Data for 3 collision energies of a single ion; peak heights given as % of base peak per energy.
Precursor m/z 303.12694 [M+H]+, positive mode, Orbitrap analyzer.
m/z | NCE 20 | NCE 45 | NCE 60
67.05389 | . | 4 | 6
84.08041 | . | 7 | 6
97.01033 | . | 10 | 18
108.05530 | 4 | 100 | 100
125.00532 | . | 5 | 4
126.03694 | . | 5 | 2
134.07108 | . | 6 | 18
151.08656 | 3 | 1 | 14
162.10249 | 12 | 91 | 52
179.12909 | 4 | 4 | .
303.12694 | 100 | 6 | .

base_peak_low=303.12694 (C15H19N4OS+); base_peak_high=108.05530 (C5H6N3+)
Main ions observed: 162.10249 C9H12N3+, 134.07108 C7H8N3+, 108.05530 C5H6N3+, 97.01033 C5H5S+
What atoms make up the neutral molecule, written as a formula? C15H18N4OS
Output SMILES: O=C(Cc1ccsc1)NCC1CCCN1c1ncccn1
